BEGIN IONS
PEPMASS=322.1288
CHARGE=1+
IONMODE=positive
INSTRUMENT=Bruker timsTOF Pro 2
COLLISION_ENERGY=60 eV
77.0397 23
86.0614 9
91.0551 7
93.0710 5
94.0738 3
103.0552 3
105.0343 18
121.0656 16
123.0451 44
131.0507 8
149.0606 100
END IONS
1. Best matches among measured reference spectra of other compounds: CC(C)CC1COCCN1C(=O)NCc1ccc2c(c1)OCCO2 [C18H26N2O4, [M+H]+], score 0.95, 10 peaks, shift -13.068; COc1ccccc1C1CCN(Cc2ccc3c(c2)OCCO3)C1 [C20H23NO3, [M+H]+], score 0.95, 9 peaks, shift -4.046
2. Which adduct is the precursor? [M+H]+
3. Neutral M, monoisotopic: 321.1212
4. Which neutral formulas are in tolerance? C16H19NO6 (+0.9 ppm), C9H16F5N5O2 (-2.8 ppm), C14H18F3NO4 (+8.5 ppm); 47 CHNOPSFCl formulas within 10 ppm
5. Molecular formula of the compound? C16H19NO6
6. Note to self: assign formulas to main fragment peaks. 149.0606 C9H9O2+; 123.0451 C7H7O2+; 77.0397 C6H5+
7. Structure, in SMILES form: O=C(O)CC1CN(C(=O)Cc2ccc3c(c2)OCCO3)CCO1
